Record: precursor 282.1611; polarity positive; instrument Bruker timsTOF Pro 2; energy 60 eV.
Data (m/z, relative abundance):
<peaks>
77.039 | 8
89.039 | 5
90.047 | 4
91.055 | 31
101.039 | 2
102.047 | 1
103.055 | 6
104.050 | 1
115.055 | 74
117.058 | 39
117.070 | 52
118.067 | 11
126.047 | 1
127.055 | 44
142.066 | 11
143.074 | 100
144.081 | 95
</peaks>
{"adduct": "[M+H]+", "formula": "C17H19N3O", "fragments": "144.081 C10H10N+; 143.074 C10H9N+; 142.066 C10H8N+; 127.055 C10H7+; 118.067 C8H8N+; 117.058 C8H7N+; 115.055 C9H7+; 77.039 C6H5+", "rdbe": "10", "smiles": "N#CC1(C(=O)NCCc2c[nH]c3ccccc23)CCCC1"}
